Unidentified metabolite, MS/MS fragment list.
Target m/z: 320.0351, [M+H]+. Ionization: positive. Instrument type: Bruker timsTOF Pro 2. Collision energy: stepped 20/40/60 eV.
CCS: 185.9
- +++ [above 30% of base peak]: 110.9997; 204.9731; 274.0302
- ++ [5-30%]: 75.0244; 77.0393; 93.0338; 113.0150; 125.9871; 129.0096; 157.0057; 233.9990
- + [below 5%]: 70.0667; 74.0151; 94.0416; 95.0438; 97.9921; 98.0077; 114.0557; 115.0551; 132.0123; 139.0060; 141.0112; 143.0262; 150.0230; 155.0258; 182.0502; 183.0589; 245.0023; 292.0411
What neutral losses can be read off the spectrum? CH2O2 (formic acid (or H2O + CO)) to 274.0302
Suggest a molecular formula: C12H14ClNO5S
Proposed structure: c1(OC)cc(Cl)ccc1S(=O)(=O)N(CC=C)CC(=O)O
Identity: 2-[N-(prop-2-en-1-yl)-4-chloro-2-methoxybenzenesulfonamido]acetic acid
